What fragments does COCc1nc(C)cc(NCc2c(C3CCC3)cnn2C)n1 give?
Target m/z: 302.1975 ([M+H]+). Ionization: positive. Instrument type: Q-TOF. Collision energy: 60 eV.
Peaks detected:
| m/z | rel. int. |
|---|---|
| 77.0391 | 103 |
| 80.0501 | 522 |
| 92.0499 | 111 |
| 93.0452 | 162 |
| 93.0578 | 378 |
| 94.0655 | 555 |
| 95.0608 | 78 |
| 105.0453 | 575 |
| 106.0527 | 247 |
| 121.0764 | 999 |
| 122.0756 | 121 |
| 133.0765 | 107 |
CCS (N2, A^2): 180.8
